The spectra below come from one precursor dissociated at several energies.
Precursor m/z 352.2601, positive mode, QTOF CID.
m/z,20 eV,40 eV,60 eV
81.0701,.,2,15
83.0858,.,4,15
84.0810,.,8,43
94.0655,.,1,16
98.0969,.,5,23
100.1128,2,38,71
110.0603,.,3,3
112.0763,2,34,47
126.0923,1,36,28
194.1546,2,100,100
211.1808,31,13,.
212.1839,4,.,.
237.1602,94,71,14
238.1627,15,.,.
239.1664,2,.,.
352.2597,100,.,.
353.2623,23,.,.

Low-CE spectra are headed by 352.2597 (C19H34N3O3+); high-CE spectra are headed by 194.1546 (C12H20NO+).
adduct: [M+H]+
formula: C19H33N3O3
smiles: O=C(NC1CCC(O)CC1)N1CCC(C(=O)N2CCCCCC2)CC1
name: 4-(azepane-1-carbonyl)-N-(4-hydroxycyclohexyl)piperidine-1-carboxamide
